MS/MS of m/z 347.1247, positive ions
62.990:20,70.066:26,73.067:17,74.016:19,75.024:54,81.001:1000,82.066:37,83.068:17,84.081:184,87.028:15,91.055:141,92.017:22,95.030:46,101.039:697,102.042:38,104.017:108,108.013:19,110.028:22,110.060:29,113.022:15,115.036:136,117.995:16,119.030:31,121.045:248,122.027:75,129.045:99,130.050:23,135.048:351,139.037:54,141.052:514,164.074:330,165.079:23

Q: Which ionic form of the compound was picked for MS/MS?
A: [M+H]+
Q: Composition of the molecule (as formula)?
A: C15H20F2N2O3S
Q: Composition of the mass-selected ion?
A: C15H21F2N2O3S+
Q: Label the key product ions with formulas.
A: 164.074 C6H14NO2S+; 141.052 C8H7F2+; 135.048 C5H11O2S+; 101.039 C8H5+; 81.001 CH5O2S+
Q: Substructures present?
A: sulfone, urea, benzene ring, aryl fluoride
Q: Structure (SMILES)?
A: C1C(C)CN(C(=O)NC(C)c2cccc(F)c2F)CCS1(=O)=O
Q: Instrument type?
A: Bruker timsTOF Pro 2
Q: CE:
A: 60 eV
Q: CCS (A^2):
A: 172.1
